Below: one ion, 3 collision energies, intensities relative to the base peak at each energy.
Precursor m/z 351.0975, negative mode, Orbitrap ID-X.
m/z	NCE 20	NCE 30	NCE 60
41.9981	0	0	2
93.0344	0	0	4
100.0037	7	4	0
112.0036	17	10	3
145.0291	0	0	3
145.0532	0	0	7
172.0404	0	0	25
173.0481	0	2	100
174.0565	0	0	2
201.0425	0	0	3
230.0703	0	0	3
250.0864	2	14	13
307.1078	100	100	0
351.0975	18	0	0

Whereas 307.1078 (C18H15N2O3-) is the most intense fragment under gentle conditions, 173.0481 (C10H7NO2-) prevails under harsh ones.
1. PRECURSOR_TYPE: [M-H]-
2. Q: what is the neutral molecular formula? C19H16N2O5
3. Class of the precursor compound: Amino acids, peptides, and analogues
4. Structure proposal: Cc1nc(C(=O)NCC(=O)O)c(O)c2ccc(Oc3ccccc3)cc12
5. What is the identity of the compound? Roxadustat
